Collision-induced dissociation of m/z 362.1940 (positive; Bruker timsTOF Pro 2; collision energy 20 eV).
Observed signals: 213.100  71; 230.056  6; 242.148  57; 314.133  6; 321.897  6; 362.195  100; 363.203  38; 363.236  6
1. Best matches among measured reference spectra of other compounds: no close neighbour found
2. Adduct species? [M+Na]+
3. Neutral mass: 339.2059
4. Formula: C19H25N5O
5. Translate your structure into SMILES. Cc1cc(C)c(C(=O)N2CC(c3nc(C4CC4)n[nH]3)C(C3CC3)C2)[nH]1
